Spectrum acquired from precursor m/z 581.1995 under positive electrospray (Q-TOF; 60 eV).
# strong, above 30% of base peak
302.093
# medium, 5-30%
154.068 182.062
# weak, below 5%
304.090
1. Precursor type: [2M+Na]+
2. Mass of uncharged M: 279.1041
3. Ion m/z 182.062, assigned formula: C9H12NOS+
4. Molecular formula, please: C13H17N3O2S
5. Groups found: thiazole
6. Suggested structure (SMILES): C1(C)CCc2c(sc(=O)n2Cc2noc(CC)n2)C1
